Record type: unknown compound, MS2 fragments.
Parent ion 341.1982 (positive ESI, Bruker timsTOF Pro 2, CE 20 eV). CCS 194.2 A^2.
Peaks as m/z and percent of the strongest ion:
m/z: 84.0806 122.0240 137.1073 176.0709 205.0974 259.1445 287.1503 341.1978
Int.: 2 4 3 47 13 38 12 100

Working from [M+H]+: M = 341.1982 - 1.0073 = 340.1909 Da.
For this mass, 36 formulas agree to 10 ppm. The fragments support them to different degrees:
C12H24N10S +0.9 ppm, 97%
C19H24N4O2 +2.9 ppm, 100%
C14H25ClN8 +5.4 ppm, 97%
m/z 122.0240 is explained by C19H24N4O2 as C6H4NO2+; no subformula of C12H24N10S matches it.
We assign C19H24N4O2, which fits the MS/MS peaks best (+2.9 ppm; RDBE = 10).
Assigned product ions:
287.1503 C15H19N4O2+, loss of C4H6
259.1445 C15H19N2O2+, loss of C4H6N2
205.0974 C11H13N2O2+, loss of C8H12N2
176.0709 C10H10NO2+, loss of C9H15N3
122.0240 C6H4NO2+, loss of C13H21N3
Final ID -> Cc1nccn1C1CCCN(C(=O)c2ccc(OCC3CC3)nc2)C1 | C19H24N4O2
